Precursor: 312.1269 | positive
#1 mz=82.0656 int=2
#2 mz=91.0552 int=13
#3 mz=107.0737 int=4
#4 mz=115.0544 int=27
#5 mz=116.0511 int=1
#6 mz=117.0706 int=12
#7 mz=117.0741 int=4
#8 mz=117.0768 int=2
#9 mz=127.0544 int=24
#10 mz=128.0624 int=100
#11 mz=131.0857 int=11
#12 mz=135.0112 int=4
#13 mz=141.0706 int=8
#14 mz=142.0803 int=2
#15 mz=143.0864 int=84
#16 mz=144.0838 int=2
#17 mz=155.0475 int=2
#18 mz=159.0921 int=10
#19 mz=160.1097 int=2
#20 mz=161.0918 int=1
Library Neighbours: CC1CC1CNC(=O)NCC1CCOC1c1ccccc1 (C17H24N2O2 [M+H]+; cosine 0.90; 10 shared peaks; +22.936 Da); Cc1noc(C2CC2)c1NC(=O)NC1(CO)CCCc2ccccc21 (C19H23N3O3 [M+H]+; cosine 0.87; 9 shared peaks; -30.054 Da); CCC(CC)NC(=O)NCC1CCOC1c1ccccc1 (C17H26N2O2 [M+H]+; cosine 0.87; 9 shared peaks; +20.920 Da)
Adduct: [M+H]+
Formula: C15H21NO4S
Precursor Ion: C15H22NO4S+
Diagnostic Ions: 91.0552 = benzyl/tropylium
Smiles: CCS(=O)(=O)CC(=O)NCC1CCOC1c1ccccc1
Instrument: Bruker timsTOF Pro 2
Collision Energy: 40 eV
Ccs: 171.3
